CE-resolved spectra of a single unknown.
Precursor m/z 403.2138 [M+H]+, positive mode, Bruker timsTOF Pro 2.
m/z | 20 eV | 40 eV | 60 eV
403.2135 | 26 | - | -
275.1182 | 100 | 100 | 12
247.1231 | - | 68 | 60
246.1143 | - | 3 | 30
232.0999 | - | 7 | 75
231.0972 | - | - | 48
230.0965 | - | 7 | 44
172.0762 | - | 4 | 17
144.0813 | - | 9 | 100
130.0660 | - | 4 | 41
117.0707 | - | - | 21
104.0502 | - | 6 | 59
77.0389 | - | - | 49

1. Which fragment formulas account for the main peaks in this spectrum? 275.1182 C18H15N2O+; 247.1231 C17H15N2+; 246.1143 C17H14N2+; 232.0999 C16H12N2+; 230.0965 C17H12N+; 104.0502 C7H6N+; 77.0389 C6H5+
2. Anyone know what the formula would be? C24H26N4O2
3. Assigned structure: Cc1ccc(-c2nn(-c3ccccc3)cc2C(=O)N2CCC(C(N)=O)CC2)c(C)c1
